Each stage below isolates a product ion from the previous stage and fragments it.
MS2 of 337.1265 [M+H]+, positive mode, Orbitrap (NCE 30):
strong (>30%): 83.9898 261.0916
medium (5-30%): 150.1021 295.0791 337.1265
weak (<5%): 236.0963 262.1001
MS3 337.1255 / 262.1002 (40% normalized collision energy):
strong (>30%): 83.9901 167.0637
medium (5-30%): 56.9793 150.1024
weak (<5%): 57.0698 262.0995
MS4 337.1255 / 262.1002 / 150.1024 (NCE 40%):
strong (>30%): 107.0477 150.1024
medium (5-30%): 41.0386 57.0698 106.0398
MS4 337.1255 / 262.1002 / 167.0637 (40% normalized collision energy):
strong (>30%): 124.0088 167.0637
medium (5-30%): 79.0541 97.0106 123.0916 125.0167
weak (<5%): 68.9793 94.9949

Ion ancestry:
C14H21N6S2+, minus C3H7S gives C11H14N6S+
Best-fit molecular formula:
C14H20N6S2
Structure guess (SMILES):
c12nnc(CSC(C)C)n1nc(-c1cc(CC(C)C)[nH]n1)s2
